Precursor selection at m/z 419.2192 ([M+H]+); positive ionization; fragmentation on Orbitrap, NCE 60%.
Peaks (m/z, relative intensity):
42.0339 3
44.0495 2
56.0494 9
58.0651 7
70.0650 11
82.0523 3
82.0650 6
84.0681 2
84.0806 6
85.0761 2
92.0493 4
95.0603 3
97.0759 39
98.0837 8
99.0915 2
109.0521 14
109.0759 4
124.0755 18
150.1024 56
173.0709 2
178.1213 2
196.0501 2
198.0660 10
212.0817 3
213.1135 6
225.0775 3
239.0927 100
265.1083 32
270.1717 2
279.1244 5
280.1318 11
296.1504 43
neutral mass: 418.2117
precursor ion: C23H27N6O2+
formula: C23H26N6O2
smiles: COc1ccccc1NC(=O)Nc1cccc(-c2ccc(N3CCN(C)CC3)nn2)c1
